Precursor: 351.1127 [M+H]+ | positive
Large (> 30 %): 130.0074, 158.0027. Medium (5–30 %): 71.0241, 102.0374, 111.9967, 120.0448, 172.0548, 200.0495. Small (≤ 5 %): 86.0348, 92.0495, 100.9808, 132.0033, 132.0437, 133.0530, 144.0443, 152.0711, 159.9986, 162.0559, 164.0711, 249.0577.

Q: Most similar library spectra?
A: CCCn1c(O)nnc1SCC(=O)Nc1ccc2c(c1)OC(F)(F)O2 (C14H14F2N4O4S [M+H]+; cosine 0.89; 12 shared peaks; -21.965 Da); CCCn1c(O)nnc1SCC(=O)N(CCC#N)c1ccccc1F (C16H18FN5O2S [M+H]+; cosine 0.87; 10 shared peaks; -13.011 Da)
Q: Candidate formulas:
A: C15H18N4O4S (+1.6 ppm), C14H20ClFN2O5 (+2.7 ppm), C12H14N8O5 (-9.4 ppm); 103 CHNOPSFCl formulas within 10 ppm
Q: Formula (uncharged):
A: C15H18N4O4S
Q: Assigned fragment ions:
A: 172.0548 C6H10N3OS+; 164.0711 C9H10NO2+; 158.0027 C4H4N3O2S+; 152.0711 C8H10NO2+; 130.0074 C3H4N3OS+; 120.0448 C7H6NO+; 111.9967 C3H2N3S+
Q: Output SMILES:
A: CCCn1c(O)nnc1SCC(=O)Nc1ccc(C(=O)OC)cc1
Q: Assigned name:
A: methyl 4-{2-[(5-hydroxy-4-propyl-4H-1,2,4-triazol-3-yl)sulfanyl]acetamido}benzoate
Q: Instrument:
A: Bruker timsTOF Pro 2
Q: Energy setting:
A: 40 eV
Q: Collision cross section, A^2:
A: 189.0
